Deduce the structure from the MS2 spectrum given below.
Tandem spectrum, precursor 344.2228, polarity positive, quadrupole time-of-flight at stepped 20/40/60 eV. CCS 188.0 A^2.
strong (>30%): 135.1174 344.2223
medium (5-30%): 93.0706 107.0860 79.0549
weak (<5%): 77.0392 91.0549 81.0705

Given [M+H]+, one obtains M = 344.2228 - 1.0073 = 343.2155 Da.
Formula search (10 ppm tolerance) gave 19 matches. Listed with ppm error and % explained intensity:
C14H29N7OS +0.3 ppm, 100%
C18H30FNO4 -1.1 ppm, 100%
C21H29NO3 +2.3 ppm, 100%
C19H31F2NS +2.9 ppm, 100%
C19H26FN5 -5.0 ppm, 100%
NOTE: C21H29NO3 and C19H26FN5 tie on coverage -> reporting C21H29NO3 (+2.3 ppm, RDBE 8)
Diagnostic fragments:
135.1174 C10H15+, loss of C11H15NO3
107.0860 C8H11+, loss of C13H19NO3
93.0706 C7H9+, loss of C14H21NO3
79.0549 C6H7+, loss of C15H23NO3
77.0392 C6H5+, loss of C15H25NO3; phenyl
Bond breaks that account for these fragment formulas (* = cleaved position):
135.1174 *C12CC3CC(CC(C3)C1)C2
Identity: N-(adamantan-1-yl)-3-(3,4-dimethoxyphenyl)propanamide, C21H29NO3, structure COc1ccc(CCC(=O)NC23CC4CC(CC(C4)C2)C3)cc1OC.
